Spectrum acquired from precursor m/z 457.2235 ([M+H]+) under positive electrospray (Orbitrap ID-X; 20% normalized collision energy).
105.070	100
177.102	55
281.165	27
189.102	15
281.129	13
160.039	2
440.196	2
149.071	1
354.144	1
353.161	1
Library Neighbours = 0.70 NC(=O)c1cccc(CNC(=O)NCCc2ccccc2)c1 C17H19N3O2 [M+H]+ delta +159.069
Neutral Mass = 456.2161
Formula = C27H28N4O3
Groups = amide; lactam; urea; benzene ring
Smiles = Cc1ccc(CNC(=O)c2cccc(CNC(=O)Nc3ccc4c(c3)CCC(=O)N4C)c2)cc1
